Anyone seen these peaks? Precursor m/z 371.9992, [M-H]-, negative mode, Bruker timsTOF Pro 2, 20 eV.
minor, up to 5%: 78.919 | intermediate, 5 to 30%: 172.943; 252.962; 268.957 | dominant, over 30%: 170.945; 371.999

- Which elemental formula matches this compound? C16H12BrN3O3
- SMILES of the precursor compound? O=C(COc1ccc(Br)cc1)Nc1nonc1-c1ccccc1
